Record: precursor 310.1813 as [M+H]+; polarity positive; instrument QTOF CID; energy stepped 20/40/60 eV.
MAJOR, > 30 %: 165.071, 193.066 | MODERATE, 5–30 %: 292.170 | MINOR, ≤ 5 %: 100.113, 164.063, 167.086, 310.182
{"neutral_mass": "309.1729", "precursor_ion": "C20H24NO2+", "neutral_losses": "H2O (water) to 292.170", "formula": "C20H23NO2", "smiles": "CCC(O)CCCNC(=O)c1ccc2c(c1)Cc1ccccc1-2", "name": "N-(4-hydroxyhexyl)-9H-fluorene-2-carboxamide"}
